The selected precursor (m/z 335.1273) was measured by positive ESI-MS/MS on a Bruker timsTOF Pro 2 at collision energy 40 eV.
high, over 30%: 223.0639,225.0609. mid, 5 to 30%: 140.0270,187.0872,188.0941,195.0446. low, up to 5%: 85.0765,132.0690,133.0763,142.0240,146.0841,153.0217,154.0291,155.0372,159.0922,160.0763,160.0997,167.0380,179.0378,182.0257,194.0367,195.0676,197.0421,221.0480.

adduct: [M+H]+
formula: C16H19ClN4O2
rdbe: 9
smiles: N1(c2ccc(Cl)c(NCc3nc(CCC)no3)c2)CCCC1=O
